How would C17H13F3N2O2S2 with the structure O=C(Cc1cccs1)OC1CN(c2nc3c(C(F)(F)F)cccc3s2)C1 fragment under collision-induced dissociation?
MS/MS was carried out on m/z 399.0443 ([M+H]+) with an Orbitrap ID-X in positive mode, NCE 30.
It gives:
(97.0106, 6%)
(231.0199, 2%)
(237.0292, 50%)
(257.0352, 100%)
(275.0461, 5%)
(399.0444, 3%)
